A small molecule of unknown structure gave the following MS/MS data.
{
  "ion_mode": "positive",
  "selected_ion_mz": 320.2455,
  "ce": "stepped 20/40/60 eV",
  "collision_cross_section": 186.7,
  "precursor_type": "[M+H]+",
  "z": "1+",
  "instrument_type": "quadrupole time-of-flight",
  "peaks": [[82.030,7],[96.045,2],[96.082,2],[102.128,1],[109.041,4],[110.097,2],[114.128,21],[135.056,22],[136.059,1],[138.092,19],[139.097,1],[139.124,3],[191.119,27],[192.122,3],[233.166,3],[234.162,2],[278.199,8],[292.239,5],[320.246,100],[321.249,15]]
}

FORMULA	C17H29N5O
GROUPS	tertiary amine
SMILES	CC(C)N(Cc1cn(Cc2coc(C(C)(C)C)n2)nn1)C(C)C
